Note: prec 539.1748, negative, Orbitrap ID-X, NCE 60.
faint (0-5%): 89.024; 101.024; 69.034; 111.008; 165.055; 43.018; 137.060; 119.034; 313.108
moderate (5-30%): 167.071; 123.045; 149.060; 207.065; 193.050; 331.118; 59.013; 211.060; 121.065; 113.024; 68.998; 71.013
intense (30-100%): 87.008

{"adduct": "[M+HCOO]-", "formula": "C24H30O11", "rdbe": "10", "groups": "ester; ketone; phenol; alcohol; glycoside; benzene ring", "smiles": "CC1C(=O)CC2C(C(=O)OCCc3ccc(O)cc3)=COC(OC3OC(CO)C(O)C(O)C3O)C12", "name": "Syringopicroside"}
